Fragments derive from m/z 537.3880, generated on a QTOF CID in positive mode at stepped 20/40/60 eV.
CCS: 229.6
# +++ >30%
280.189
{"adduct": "[2M+Na]+", "neutral_mass": "257.1991", "formula": "C14H27NO3", "precursor_ion": "C28H54N2NaO6+", "fragments": "280.189 C14H27NNaO3+", "rdbe": "2"}
